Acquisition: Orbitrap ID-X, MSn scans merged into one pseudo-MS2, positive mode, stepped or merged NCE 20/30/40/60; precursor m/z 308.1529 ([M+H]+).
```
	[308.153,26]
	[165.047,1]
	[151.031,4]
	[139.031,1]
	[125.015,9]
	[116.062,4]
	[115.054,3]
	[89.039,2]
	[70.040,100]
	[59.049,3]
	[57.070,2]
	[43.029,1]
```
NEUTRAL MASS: 307.1451
CANDIDATE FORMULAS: C16H22ClN3O (+1.6 ppm), C14H21N5OS (-3.4 ppm), C15H27Cl2NO (-4.4 ppm); 12 CHNOPSFCl formulas within 5 ppm
FORMULA: C16H22ClN3O
CLASS: Benzenoids > Benzene and substituted derivatives > Phenylbutylamines
NAME: Tebuconazole
SMILES: CC(C)(C)C(O)(CCc1ccc(Cl)cc1)Cn1cncn1
